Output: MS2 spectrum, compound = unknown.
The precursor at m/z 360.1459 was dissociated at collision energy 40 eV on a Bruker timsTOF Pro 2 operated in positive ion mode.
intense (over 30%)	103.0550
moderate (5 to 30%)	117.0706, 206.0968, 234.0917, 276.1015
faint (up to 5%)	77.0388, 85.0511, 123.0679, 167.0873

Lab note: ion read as [M+H]+, so M = 360.1459 - 1.0073 = 359.1386 Da.
For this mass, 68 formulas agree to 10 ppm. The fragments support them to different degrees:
C20H17N5O2 +1.1 ppm, 100%
C17H18FN5O3 -2.1 ppm, 92%
C12H21N7O4S +2.9 ppm, 100%
C15H18ClN9 +3.5 ppm, 92%
C15H17F4N5O +4.7 ppm, 93%
Parsimony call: C20H17N5O2 (+1.1 ppm, RDBE 15) beats C12H21N7O4S, which covers the fragments equally but needs more heteroatom kinds.
Fragments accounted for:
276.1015 C18H14NO2+, loss of C2H4N4
234.0917 C16H12NO+, loss of C4H6N4O
206.0968 C15H12N+, loss of C5H6N4O2
Fragment-to-structure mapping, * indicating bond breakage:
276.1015 *C(=O)CCc1nc(-c2ccccc2)c(-c2ccccc2)o1
234.0917 *Cc1nc(-c2ccccc2)c(-c2ccccc2)o1
With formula C20H17N5O2, the structure that explains the spectrum is c1(NC(=O)CCc2nc(-c3ccccc3)c(-c3ccccc3)o2)nnc[nH]1.
